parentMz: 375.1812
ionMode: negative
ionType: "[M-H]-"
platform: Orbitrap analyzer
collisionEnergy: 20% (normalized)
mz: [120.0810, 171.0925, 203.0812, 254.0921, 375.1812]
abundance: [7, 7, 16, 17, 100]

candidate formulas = C13H30ClFN4O5 (-1.1 ppm), C18H29FO7 (-3.3 ppm), C22H24N4O2 (-3.9 ppm), C12H27F3N6O2S (+4.4 ppm); 35 CHNOPSFCl formulas within 5 ppm
formula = C22H24N4O2
fragments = 254.0921 C14H12N3O2-, 203.0812 C11H11N2O2-, 171.0925 C11H11N2-, 120.0810 C8H10N-
groups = amide, benzene ring, pyrazole
smiles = Cc1cccc(C)c1NC(=O)CNC(=O)c1cnn(Cc2ccccc2)c1C
